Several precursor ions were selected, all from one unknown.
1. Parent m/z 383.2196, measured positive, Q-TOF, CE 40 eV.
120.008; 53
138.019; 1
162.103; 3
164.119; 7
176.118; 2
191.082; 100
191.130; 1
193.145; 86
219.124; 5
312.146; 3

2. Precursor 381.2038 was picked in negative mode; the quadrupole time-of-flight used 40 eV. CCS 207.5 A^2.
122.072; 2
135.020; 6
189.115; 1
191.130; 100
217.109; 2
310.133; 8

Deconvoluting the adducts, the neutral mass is 382.2123 from 383.2196 as [M+H]+, 382.2111 from 381.2038 as [M-H]-.
Question: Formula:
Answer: C20H26N6O2
Question: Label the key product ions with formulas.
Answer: from the [M+H]+ precursor, 219.124 C11H15N4O+, 193.145 C10H17N4+, 191.082 C10H11N2O2+, 164.119 C9H14N3+, 120.008 C6H2NO2+
Question: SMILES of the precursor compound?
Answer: O=C(c1c[nH]c(C(=O)N2CCCC2)c1)N1CCCC(c2n[nH]c(C3CC3)n2)C1
